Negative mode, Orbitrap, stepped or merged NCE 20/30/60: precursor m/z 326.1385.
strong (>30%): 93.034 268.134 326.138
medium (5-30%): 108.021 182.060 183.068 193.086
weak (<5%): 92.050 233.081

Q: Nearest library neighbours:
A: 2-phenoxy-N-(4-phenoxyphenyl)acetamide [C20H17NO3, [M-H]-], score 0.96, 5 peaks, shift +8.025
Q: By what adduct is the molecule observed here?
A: [M-H]-
Q: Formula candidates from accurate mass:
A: C9H23Cl2N9 (+1.3 ppm), C17H23F2NOS (-3.3 ppm), C19H21NO4 (-3.9 ppm), C15H17N7O2 (+4.3 ppm), C11H22FN3O7 (+4.9 ppm); 22 CHNOPSFCl formulas within 5 ppm
Q: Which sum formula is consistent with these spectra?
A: C19H21NO4
Q: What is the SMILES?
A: O=C(COc1ccccc1)Nc1cccc(OCC2CCCO2)c1
